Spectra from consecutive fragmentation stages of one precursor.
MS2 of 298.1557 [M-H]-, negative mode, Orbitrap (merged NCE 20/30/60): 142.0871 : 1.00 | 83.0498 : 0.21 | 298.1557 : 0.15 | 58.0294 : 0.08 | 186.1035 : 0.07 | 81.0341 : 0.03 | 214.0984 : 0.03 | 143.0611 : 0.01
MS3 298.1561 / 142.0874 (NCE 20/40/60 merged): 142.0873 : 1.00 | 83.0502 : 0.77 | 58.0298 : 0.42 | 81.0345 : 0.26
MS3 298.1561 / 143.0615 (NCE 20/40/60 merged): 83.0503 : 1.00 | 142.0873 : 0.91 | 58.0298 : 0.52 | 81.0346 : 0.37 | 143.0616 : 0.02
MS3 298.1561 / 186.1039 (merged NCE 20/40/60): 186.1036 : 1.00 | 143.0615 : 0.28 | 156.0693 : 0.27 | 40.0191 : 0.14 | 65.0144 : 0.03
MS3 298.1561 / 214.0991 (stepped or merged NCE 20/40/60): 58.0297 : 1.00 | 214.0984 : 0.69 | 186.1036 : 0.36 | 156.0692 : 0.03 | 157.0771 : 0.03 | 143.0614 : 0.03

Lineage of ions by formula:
C17H20N3O2-, minus C10H8N2 gives C7H12NO2-
C17H20N3O2-, minus C8H13NO2 gives C9H7N2-
C17H20N3O2-, minus C6H8O2 gives C11H12N3-
C17H20N3O2-, minus C5H8O gives C12H12N3O-
- Molecular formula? C17H21N3O2
- Putative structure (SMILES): CN(Cc1cc(-c2ccccc2)n[nH]1)C(=O)C1(O)CCCC1
